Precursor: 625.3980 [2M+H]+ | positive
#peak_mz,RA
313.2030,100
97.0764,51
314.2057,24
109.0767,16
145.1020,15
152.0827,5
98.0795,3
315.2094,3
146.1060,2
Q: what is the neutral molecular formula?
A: C18H24N4O
Q: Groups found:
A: urea; benzene ring; pyrazole
Q: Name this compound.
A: 1-[(1,5-dimethyl-1H-pyrazol-4-yl)methyl]-3-(2,6-dimethyl-2,3-dihydro-1H-inden-1-yl)urea
Q: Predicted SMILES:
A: O=C(NCc1cnn(C)c1C)NC1c2cc(C)ccc2CC1C
Q: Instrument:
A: Bruker timsTOF Pro 2
Q: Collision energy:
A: 20/40/60 eV combined
Q: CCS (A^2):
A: 254.5
